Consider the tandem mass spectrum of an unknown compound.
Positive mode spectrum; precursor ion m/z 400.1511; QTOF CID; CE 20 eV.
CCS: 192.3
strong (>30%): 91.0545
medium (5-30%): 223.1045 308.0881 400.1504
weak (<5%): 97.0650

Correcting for [M+H]+, the parent compound comes out at 400.1511 - 1.0073 = 399.1438 Da.
Accurate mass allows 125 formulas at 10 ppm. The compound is C18H23F2N3O3S (+2.5 ppm, 8 rings plus double bonds).
Explained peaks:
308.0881 C11H16F2N3O3S+, loss of toluene (C7H8)
91.0545 C7H7+, loss of C11H17F2N3O3S; benzyl/tropylium
Substructure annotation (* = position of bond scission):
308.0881 *N(CC1CCOCC1)S(=O)(=O)c1cnn(CC(F)F)c1
91.0545 *Cc1ccccc1
Annotation: C(c1ccccc1)N(CC1CCOCC1)S(=O)(=O)c1cnn(CC(F)F)c1, C18H23F2N3O3S
